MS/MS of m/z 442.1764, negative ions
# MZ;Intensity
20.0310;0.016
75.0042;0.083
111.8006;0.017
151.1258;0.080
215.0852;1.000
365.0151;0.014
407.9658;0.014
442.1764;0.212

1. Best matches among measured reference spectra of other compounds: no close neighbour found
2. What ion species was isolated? [M+HCOO]-
3. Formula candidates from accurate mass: C17H27N5O4S (-0.4 ppm), C12H25ClF5N7 (+0.5 ppm), C14H31N5O4S2 (-8.9 ppm), C20H31NO3S2 (+9.2 ppm); 85 CHNOPSFCl formulas within 10 ppm
4. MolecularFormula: C17H27N5O4S
5. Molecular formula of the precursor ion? C18H28N5O6S-
6. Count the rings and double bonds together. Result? 7
7. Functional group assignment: alcohol; sulfonamide; pyrrolidine; pyrazole
8. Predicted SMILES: CCc1noc(C2CC(O)CN2S(=O)(=O)c2c(C)nn(CC(C)C)c2C)n1
9. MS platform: Bruker timsTOF Pro 2
10. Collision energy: 20/40/60 eV combined
11. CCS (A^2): 201.9
